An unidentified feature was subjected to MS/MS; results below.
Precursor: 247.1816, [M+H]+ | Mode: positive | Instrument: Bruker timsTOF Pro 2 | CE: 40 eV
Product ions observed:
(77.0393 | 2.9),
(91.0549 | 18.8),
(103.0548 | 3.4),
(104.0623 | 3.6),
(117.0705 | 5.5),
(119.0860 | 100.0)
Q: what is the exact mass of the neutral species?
246.1732
Precursor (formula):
C15H23N2O+
Write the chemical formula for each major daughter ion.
119.0860 C9H11+; 117.0705 C9H9+; 104.0623 C8H8+; 103.0548 C8H7+; 91.0549 C7H7+
Give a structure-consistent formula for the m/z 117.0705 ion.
C9H9+
Product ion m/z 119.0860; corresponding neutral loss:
C6H12N2O
Signature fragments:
91.0549 = benzyl/tropylium, 77.0393 = phenyl
Give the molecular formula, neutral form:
C15H22N2O
RDBE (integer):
6
Moieties:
lactam; secondary amine; benzene ring
Translate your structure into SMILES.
Cc1ccc(CNC2CCCCNC2=O)c(C)c1
